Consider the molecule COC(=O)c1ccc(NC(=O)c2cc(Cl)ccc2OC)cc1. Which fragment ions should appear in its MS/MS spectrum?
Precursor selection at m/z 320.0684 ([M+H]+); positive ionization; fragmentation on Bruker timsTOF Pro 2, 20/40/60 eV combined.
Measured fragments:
big peaks (30-100%) | 169.0057
mid-size peaks (5-30%) | 125.9872; 111.0000; 320.0690; 153.9818
small peaks (0-5%) | 77.0392; 97.9922
